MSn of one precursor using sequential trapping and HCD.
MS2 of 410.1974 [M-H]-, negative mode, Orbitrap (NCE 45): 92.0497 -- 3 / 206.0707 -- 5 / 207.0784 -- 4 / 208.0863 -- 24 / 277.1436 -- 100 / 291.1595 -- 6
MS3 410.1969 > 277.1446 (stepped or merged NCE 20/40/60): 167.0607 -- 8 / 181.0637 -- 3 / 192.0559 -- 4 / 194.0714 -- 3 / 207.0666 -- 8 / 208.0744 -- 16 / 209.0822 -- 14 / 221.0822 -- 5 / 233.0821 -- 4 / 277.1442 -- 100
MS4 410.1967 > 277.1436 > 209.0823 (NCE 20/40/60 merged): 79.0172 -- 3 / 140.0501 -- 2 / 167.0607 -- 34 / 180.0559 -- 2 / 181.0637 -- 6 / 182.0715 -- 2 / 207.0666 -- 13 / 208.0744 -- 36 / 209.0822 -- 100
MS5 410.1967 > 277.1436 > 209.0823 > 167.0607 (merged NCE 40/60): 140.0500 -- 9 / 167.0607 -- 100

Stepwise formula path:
C25H24N5O- -(C8H7NO)-> C17H17N4-
1. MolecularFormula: C25H25N5O
2. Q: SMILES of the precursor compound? O=C(Cn1cc(-c2ccccc2)c2ncnc(N3CCCCC3)c21)Nc1ccccc1
3. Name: N-PHENYL-2-[7-PHENYL-4-(PIPERIDIN-1-YL)-5H-PYRROLO[3,2-D]PYRIMIDIN-5-YL]ACETAMIDE
